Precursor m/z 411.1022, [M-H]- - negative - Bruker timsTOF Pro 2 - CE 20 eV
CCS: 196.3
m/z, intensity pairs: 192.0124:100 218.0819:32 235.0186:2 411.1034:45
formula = C21H20N2O5S
smiles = c1cc(C)ccc1CC(CNC(=O)c1ccc(NC(=O)c2ccco2)s1)C(=O)O
name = 3-{[5-(furan-2-amido)thiophen-2-yl]formamido}-2-[(4-methylphenyl)methyl]propanoic acid
